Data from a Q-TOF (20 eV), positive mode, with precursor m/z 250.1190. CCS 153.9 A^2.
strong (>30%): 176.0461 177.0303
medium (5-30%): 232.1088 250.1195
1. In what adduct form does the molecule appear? [M+H]+
2. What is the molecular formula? C12H15N3O3
3. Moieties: amide, furan, pyrimidine
4. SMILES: Cc1oc2nc[nH]c(=O)c2c1C(=O)NCC(C)C
